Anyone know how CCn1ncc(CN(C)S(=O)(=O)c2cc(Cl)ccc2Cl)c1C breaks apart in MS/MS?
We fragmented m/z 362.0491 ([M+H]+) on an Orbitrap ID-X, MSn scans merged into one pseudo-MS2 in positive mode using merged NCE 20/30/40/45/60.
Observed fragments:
# mz  Abund  label
42.0338  18  C2H4N+
67.0415  14
68.0494  19
74.0150  42  C6H2+
82.0650  37
86.9631  15
95.0603  53  C5H7N2+
108.9839  78  C6H2Cl+
109.0759  57  C6H9N2+
123.0915  100  C7H11N2+
124.0994  30  C7H12N2+
172.9668  82
208.9227  36  C6H3Cl2O2S+
241.1082  29
251.9646  22  C8H8Cl2NO2S+
362.0485  50  C14H18Cl2N3O2S+
